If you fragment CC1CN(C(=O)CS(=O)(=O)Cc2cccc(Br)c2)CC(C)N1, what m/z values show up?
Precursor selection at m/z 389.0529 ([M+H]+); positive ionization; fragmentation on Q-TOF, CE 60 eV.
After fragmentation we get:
168.965 ... 100 | 90.047 ... 24 | 89.039 ... 12 | 84.081 ... 2
CCS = 178.1
